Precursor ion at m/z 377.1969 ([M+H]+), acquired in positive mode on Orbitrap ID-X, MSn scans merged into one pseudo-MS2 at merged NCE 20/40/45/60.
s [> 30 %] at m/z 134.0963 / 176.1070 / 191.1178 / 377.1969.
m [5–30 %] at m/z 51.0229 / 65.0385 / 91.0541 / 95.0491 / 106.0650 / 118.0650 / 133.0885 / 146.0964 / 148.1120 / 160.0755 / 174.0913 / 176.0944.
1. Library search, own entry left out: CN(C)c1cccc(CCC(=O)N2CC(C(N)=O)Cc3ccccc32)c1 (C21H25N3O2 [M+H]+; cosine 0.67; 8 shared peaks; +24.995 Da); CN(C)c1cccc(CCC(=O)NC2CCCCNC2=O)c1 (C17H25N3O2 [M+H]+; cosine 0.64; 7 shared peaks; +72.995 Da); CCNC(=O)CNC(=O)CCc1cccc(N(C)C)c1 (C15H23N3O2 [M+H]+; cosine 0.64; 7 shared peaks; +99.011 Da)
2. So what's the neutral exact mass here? 376.1899
3. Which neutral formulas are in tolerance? C22H24N4O2 (-0.8 ppm), C17H24F4N4O (+2.7 ppm), C17H27F3N4S (-3.3 ppm), C19H30F2O3S (+3.3 ppm); 33 CHNOPSFCl formulas within 5 ppm
4. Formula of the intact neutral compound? C22H24N4O2
5. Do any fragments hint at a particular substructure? 91.0541 = benzyl/tropylium
6. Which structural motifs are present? lactam, aniline nitrogen, benzene ring
7. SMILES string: CN(C)c1cccc(CCc2nc(C3CC(=O)N(c4ccccc4)C3)no2)c1
